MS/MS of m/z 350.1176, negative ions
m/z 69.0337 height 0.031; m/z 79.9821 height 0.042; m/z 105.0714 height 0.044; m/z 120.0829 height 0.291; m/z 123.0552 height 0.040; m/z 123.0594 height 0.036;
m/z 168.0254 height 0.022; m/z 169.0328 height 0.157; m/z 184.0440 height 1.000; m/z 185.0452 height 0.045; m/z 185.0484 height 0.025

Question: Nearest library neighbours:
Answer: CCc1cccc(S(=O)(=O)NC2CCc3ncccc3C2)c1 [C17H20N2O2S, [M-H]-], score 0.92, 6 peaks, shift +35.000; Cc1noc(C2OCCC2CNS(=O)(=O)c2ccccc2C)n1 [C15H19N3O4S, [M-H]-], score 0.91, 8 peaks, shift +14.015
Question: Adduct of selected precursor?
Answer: [M-H]-
Question: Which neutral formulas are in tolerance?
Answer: C15H23ClFNO5 (0.0 ppm), C16H21N3O4S (-1.1 ppm), C11H22ClN7O2S (+1.3 ppm), C11H16F3N7O3 (-5.1 ppm), C14H24ClFN3O2P (-8.5 ppm); 73 CHNOPSFCl formulas within 10 ppm
Question: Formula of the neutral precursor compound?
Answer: C16H21N3O4S
Question: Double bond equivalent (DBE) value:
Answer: 8
Question: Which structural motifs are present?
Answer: sulfonamide; benzene ring
Question: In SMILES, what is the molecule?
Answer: Cc1noc(C2OCCC2CNS(=O)(=O)c2ccc(C)c(C)c2)n1
Question: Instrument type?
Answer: Bruker timsTOF Pro 2
Question: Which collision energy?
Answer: 40 eV
Question: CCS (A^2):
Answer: 183.6
